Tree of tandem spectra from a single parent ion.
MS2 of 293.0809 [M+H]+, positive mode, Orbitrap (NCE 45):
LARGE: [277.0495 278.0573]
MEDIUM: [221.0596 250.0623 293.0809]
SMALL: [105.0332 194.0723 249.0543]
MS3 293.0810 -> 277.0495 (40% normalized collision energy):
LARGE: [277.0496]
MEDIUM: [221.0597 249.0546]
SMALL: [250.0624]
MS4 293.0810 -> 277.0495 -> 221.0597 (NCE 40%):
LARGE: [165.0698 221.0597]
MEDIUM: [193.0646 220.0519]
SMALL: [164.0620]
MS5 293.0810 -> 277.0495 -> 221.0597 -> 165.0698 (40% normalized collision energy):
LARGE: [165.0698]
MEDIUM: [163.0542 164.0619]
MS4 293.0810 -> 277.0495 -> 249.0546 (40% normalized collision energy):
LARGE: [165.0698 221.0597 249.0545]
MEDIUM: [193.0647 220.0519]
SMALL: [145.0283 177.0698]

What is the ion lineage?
C18H13O4+ -(CH4)-> C17H9O4+ -(C2O2)-> C15H9O2+ -(C2O2)-> C13H9+
C18H13O4+ -(CH4)-> C17H9O4+ -(CO)-> C16H9O3+
Which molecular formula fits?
C18H12O4
Which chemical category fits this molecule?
Flavonoids
Compound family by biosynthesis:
Shikimates and Phenylpropanoids; Flavonoids; Flavonols
So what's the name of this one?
Karanjin
Report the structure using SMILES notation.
c1(OC)c(-c2ccccc2)oc2c(ccc3occc32)c1=O
Isolated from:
Pongamia pinnata, Lonchocarpus heptaphyllus and others
